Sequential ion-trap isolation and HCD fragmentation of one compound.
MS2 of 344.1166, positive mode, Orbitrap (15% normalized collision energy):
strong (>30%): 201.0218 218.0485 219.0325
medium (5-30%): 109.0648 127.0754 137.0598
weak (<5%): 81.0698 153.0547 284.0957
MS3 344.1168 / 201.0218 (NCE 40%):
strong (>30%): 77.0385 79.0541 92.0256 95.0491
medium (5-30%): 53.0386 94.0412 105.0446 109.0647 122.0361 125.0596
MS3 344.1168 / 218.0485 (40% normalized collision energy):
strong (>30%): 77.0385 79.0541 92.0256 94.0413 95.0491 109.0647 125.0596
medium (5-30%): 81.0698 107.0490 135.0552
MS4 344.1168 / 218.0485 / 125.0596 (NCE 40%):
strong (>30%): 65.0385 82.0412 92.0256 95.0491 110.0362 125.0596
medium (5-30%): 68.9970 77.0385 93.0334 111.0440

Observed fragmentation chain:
C15H22NO6S+, minus C7H13NO2 gives C8H9O4S+
C15H22NO6S+, minus C7H10O2 gives C8H12NO4S+, minus CH3NO2S gives C7H9O2+
Adduct: [M+H]+. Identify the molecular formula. C15H21NO6S. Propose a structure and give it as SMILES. COc1ccc(OC)c(S(=O)(=O)NC2(CC(=O)O)CCCC2)c1.
